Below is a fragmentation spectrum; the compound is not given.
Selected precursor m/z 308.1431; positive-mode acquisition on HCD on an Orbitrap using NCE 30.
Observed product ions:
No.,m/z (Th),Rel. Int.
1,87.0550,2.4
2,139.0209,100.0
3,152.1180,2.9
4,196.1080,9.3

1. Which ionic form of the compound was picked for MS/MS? [M+H]+
2. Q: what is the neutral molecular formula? C15H21N3O2S
3. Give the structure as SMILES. CCc1ccsc1C(=O)N1CCC(N2CCNC2=O)CC1
